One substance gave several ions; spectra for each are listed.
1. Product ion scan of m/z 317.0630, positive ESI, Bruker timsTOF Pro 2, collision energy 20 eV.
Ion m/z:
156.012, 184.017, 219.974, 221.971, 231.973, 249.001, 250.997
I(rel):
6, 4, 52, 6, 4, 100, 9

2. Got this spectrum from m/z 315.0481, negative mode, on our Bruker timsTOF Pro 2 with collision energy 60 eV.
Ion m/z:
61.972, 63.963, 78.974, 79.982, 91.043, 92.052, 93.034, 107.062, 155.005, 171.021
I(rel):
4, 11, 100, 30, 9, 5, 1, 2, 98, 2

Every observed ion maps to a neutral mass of 316.0557 from 317.0630 as [M+H]+; 316.0554 from 315.0481 as [M-H]-.
formula: C12H16N2O4S2
fragments: from the [M-H]- precursor, 155.005 C6H5NO2S-; 79.982 H2NO2S-; 78.974 HNO2S-; 63.963 O2S-; 61.972 NOS-
smiles: CC1=CCN(S(=O)(=O)c2cccc(S(N)(=O)=O)c2)CC1
